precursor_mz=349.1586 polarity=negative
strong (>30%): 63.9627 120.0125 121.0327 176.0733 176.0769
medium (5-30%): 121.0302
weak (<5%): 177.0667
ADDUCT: [M-H]-
FORMULA: C18H26N2O3S
FRAGMENTS: 176.0769 C7H14NO2S-, 121.0327 C4H9O2S-, 120.0125 C3H6NO2S-
RDBE: 7
SMILES: c1(C(=O)NC2CC2)ccc(CN(C2CC2)S(=O)(=O)CCCC)cc1
INSTRUMENT: Bruker timsTOF Pro 2
COLLISION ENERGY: 40 eV
CCS: 189.1
